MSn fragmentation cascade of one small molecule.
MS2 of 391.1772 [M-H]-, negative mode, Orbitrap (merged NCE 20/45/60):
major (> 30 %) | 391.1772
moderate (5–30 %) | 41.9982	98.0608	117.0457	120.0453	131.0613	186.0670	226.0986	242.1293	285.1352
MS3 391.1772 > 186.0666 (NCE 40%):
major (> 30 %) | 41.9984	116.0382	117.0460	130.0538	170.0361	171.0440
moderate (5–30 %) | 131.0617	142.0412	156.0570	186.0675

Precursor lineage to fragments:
C22H23N4O3- -(C12H15NO2)-> C10H8N3O-
FORMULA	C22H24N4O3
SMILES	COc1ccccc1CNC(=O)C1CCCN(C(=O)c2ccc3[nH]ncc3c2)C1
